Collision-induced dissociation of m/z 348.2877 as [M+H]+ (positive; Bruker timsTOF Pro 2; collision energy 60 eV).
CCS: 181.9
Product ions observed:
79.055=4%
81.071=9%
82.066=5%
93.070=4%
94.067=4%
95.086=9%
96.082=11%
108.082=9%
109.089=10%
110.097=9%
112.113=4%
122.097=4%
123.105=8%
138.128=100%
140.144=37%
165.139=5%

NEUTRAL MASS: 347.2797
PRECURSOR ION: C18H34N7+
FORMULA: C18H33N7
RDBE: 6
GROUPS: tertiary amine; piperidine; piperazine
SMILES: CC(c1nnnn1C1CC1)N1CCC(C)(CN2CCN(C)CC2)CC1
